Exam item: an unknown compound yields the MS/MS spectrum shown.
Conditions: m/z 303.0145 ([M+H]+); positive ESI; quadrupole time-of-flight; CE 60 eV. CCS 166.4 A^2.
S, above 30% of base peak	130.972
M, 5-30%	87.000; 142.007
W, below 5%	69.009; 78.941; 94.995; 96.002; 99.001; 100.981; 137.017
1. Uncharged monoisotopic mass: 302.0063
2. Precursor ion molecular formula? C10H12ClN4OS2+
3. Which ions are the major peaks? 142.007 C4H4N3OS+; 137.017 C6H5N2S+; 130.972 C5H4ClS+; 99.001 C3H3N2S+; 96.002 C5H4S+; 94.995 C5H3S+
4. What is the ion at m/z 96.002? C5H4S+
5. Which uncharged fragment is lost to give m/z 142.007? C6H8ClNS
6. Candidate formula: C10H11ClN4OS2
7. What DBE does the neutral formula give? 7
8. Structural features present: urea; thiophene; aryl chloride
9. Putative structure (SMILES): Cc1nnc(NC(=O)N(C)Cc2ccc(Cl)s2)s1
10. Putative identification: 3-[(5-chlorothiophen-2-yl)methyl]-3-methyl-1-(5-methyl-1,3,4-thiadiazol-2-yl)urea
